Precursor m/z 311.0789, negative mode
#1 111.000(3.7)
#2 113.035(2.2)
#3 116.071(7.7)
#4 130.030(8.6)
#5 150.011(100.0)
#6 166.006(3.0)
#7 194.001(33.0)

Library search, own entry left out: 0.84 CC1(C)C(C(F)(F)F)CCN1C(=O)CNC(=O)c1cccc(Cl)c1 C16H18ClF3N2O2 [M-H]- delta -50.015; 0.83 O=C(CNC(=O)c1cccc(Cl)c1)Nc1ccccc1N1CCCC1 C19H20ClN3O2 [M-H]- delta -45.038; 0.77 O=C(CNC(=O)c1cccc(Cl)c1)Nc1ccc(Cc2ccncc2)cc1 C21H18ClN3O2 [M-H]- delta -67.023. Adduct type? [M-H]-. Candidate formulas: C9H13N8O3P (+4.3 ppm), C14H17ClN2O4 (-4.8 ppm), C10H21ClN4OS2 (+5.3 ppm), C16H13FN4S (+5.4 ppm), C9H17ClN4O6 (+8.1 ppm); 55 CHNOPSFCl formulas within 10 ppm. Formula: C14H17ClN2O4. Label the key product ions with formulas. 194.001 C9H5ClNO2-, 150.011 C8H5ClN-, 130.030 C8H4NO-, 116.071 C5H10NO2-, 111.000 C6H4Cl-. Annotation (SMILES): CC(C)N(CC(=O)O)C(=O)CNC(=O)c1cccc(Cl)c1. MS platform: Bruker timsTOF Pro 2. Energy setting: 40 eV. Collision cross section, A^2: 183.3.
